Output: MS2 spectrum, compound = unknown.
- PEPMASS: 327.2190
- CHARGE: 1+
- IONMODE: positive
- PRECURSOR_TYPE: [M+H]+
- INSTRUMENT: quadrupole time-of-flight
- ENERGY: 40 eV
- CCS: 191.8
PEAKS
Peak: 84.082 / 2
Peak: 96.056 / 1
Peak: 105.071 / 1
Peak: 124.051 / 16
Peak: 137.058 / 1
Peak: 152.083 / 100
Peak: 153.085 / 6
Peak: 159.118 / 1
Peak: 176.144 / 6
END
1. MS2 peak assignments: 176.144 C12H18N+, 152.083 C7H10N3O+, 124.051 C5H6N3O+
2. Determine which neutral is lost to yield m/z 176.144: C7H9N3O
3. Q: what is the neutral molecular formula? C19H26N4O
4. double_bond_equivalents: 9
5. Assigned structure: CCc1cc(NC(=O)N2CCC(c3ccccc3C)CC2)n(C)n1
